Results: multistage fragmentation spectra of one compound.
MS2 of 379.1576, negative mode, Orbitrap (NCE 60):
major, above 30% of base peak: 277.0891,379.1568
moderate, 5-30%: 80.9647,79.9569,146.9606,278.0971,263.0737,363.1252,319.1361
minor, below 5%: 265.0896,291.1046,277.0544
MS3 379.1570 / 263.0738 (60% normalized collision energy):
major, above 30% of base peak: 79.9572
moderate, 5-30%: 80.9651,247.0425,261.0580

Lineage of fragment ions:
C20H27O5S-, minus C6H12O2 gives C14H15O3S-
1. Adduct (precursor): [M-H]-
2. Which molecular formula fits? C20H28O5S
3. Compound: Ecabet
4. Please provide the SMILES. CC(C)c1cc2c(cc1S(=O)(=O)O)C1(C)CCCC(C)(C(=O)O)C1CC2
